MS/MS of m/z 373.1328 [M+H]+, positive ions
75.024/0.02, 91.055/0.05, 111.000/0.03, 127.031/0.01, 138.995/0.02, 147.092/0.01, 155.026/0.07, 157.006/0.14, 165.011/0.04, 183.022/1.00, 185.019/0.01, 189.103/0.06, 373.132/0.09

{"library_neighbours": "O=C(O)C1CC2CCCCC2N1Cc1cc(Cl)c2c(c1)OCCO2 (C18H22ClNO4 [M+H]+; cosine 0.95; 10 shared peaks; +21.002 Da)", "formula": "C20H21ClN2O3", "diagnostic_ions": "91.055 = benzyl/tropylium", "smiles": "CC(=O)Nc1cccc2c1CCN(Cc1cc(Cl)c3c(c1)OCCO3)C2", "instrument": "Bruker timsTOF Pro 2", "collision_energy": "stepped 20/40/60 eV"}
